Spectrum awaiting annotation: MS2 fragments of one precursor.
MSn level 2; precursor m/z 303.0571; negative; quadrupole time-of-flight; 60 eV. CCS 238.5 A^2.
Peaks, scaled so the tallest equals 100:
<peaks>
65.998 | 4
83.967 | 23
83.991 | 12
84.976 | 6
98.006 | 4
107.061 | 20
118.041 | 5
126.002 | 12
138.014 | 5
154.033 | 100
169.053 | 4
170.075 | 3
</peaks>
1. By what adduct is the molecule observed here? [M-H]-
2. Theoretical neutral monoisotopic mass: 304.0630
3. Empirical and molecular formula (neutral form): C13H12N4O3S
4. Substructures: carboxylic acid; amide; pyrrolidine; thiazole
5. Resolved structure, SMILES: O=C(O)C1CCCN1C(=O)c1csc(-c2cnccn2)n1
